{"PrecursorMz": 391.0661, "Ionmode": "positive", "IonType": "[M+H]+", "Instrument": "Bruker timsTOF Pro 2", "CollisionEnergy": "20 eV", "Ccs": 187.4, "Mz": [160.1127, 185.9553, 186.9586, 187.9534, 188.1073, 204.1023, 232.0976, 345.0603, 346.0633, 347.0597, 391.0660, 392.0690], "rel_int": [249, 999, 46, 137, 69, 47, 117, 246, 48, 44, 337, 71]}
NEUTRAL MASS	390.0579
NEUTRAL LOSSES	CH2O2 (formic acid (or H2O + CO)) to 345.0603
FORMULA	C18H19BrN2O3
SMILES	Cn1cc(Br)cc1C(=O)N1CCC(C(=O)O)(c2ccccc2)CC1
